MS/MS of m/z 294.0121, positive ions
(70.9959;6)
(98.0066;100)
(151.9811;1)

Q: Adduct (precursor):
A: [M+H]+
Q: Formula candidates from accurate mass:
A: C17H5ClFNO (+1.5 ppm), C10H7N5O2S2 (+2.4 ppm), C8H9FN3O4PS (+4.4 ppm), C7H13Cl2NO7 (-7.1 ppm); 53 CHNOPSFCl formulas within 10 ppm
Q: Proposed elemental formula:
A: C10H7N5O2S2
Q: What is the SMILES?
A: O=C(OCc1cncs1)c1sccc1-n1cnnn1
Q: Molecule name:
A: (1,3-thiazol-5-yl)methyl 3-(1H-1,2,3,4-tetrazol-1-yl)thiophene-2-carboxylate
Q: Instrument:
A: Bruker timsTOF Pro 2
Q: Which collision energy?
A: stepped 20/40/60 eV
Q: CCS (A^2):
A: 157.7
